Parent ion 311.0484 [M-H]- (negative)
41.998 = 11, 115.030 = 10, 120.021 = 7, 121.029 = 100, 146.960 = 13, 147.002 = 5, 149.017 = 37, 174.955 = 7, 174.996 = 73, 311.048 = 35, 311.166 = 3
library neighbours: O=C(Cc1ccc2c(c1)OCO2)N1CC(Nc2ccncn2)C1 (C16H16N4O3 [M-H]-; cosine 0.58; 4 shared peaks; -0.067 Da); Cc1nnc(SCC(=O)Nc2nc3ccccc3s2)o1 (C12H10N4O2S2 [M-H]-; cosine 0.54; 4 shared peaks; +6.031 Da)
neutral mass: 312.0569
candidate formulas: C9H9FN8O2S (+1.1 ppm), C10H17ClN2O5S (+3.2 ppm), C16H12N2O3S (-3.8 ppm); 38 CHNOPSFCl formulas within 5 ppm
formula: C16H12N2O3S
smiles: COC(=O)c1ccc(C(=O)Nc2ccc3scnc3c2)cc1
instrument: Orbitrap ID-X
collision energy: NCE 45
